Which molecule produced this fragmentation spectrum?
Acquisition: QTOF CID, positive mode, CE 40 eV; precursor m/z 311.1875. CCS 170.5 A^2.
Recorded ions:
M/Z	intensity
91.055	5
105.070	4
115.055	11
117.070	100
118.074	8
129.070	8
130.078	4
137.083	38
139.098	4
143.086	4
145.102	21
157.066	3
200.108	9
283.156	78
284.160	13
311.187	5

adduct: [M+H]+
formula: C18H22N4O
smiles: Cc1cccc(C2(C(=O)N3CCn4c(C)nnc4C3)CCC2)c1
name: 3-methyl-7-[1-(3-methylphenyl)cyclobutanecarbonyl]-5H,6H,7H,8H-[1,2,4]triazolo[4,3-a]pyrazine
